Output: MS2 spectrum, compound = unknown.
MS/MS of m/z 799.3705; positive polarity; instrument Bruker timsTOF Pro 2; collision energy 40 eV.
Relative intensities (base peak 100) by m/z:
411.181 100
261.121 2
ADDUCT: [2M+Na]+
FORMULA: C20H25FN4O3
SMILES: CCN1CCN(C(=O)CCc2nc(-c3ccc(F)c(C)c3)no2)C(C)(C)C1=O
